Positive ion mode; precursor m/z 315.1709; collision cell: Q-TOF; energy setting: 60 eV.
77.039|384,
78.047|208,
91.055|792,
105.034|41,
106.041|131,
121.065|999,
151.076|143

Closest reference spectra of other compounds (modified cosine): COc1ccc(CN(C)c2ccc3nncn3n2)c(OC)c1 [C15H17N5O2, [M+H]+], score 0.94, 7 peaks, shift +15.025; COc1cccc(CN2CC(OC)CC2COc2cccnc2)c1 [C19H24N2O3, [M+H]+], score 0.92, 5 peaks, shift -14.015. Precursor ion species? [M+H]+. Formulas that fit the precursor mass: C18H22N2O3 (+1.8 ppm), C15H29ClF2S (-3.3 ppm), C11H27N2O6P (+9.4 ppm); 36 CHNOPSFCl formulas within 10 ppm. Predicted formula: C18H22N2O3. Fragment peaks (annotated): 121.065 C8H9O+; 91.055 C7H7+; 77.039 C6H5+. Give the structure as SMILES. COc1ccc(CNC(=O)NCCc2ccccc2)c(OC)c1.
